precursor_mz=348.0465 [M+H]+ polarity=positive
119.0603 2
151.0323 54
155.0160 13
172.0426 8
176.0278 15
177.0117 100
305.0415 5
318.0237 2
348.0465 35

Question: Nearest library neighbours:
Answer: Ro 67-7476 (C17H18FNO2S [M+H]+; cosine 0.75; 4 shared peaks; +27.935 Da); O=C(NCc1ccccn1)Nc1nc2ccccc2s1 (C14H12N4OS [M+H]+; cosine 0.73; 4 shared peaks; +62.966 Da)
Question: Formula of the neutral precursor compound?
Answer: C15H13N3O3S2
Question: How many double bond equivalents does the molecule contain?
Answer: 11
Question: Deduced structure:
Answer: Cc1ccc(S(=O)(=O)NC(=O)Nc2nc3ccccc3s2)cc1
Question: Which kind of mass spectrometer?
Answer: Orbitrap ID-X
Question: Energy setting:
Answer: NCE 20%
